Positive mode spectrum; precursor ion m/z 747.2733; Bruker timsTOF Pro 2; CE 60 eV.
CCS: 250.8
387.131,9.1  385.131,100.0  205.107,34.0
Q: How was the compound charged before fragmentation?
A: [2M+Na]+
Q: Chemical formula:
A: C17H22N4O3S
